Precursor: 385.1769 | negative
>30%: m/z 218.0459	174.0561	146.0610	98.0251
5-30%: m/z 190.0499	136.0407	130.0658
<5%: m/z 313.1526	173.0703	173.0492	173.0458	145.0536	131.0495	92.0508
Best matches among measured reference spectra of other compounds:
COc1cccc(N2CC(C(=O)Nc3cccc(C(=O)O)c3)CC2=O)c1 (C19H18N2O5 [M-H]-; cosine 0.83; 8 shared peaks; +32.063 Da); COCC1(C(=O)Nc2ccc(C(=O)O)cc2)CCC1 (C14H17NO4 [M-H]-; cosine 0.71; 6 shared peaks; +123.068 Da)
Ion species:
[M-H]-
Monoisotopic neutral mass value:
386.1842
Candidate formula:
C21H26N2O5
Tentative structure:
CC(OC(=O)c1cccc(N2C(=O)CCC2=O)c1)C(=O)NCC1CCCCC1
State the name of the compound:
1-[(cyclohexylmethyl)carbamoyl]ethyl 3-(2,5-dioxopyrrolidin-1-yl)benzoate
Instrument:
Bruker timsTOF Pro 2
Which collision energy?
40 eV
Collision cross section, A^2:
192.5
